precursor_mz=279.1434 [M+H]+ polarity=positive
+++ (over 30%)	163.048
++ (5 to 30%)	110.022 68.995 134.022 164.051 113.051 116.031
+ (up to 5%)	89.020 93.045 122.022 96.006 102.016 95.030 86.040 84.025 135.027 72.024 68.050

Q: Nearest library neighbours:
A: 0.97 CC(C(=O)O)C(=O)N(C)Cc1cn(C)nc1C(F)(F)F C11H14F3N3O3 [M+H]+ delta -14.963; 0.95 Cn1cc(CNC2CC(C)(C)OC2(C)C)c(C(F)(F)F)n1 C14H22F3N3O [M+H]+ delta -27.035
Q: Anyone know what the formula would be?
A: C11H17F3N4O
Q: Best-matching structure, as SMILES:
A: n1(C)cc(CN(C)C(=O)C(N)CC)c(C(F)(F)F)n1
Q: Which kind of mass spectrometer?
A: Bruker timsTOF Pro 2
Q: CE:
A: 60 eV
Q: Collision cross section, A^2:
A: 158.6
